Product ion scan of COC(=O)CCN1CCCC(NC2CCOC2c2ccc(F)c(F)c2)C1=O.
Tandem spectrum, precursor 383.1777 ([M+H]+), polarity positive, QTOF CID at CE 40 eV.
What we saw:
[127.036,100] C7H5F2+
[156.103,82] C8H14NO2+
[183.062,27] C10H9F2O+
[169.098,20] C8H13N2O2+
[82.065,19] C5H8N+
[234.109,19] C14H14F2N+
[141.015,17] C7H3F2O+
[99.092,14] C5H11N2+
[181.070,13] C10H9F2N+
[153.051,13] C9H7F2+
[252.119,13] C14H16F2NO+
[165.051,12] C10H7F2+
Ion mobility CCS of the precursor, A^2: 185.3
